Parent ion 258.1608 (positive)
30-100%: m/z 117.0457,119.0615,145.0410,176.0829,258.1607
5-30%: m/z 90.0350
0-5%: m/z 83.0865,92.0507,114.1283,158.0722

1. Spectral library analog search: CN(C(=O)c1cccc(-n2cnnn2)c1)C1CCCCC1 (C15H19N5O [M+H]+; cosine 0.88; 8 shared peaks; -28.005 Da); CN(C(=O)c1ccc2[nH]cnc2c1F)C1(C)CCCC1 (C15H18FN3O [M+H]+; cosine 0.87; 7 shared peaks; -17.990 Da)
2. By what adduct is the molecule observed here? [M+H]+
3. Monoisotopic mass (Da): 257.1528
4. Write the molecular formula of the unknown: C15H19N3O
5. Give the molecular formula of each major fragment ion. 176.0829 C9H10N3O+; 145.0410 C8H5N2O+; 119.0615 C7H7N2+
6. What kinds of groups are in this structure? amide, benzene ring, imidazole
7. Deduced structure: CC(N(C)C(=O)c1ccc2[nH]cnc2c1)C1(C)CC1
8. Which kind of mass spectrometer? Bruker timsTOF Pro 2
9. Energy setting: 20/40/60 eV combined
10. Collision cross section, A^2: 161.1
